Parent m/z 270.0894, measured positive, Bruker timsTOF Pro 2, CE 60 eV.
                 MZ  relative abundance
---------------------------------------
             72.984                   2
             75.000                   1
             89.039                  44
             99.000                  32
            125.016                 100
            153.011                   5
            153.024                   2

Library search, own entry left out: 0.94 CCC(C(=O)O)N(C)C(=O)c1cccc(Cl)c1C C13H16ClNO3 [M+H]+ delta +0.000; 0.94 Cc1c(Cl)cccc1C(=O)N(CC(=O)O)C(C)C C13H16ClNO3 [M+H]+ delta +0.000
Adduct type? [M+H]+
Which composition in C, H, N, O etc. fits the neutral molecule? C13H16ClNO3
MS2 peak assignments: 153.011 C8H6ClO+, 125.016 C7H6Cl+, 89.039 C7H5+
Any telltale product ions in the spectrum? 125.016 = chlorobenzyl
Any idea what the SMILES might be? Cc1cc(Cl)cc(C(=O)NC(C(=O)O)C(C)C)c1
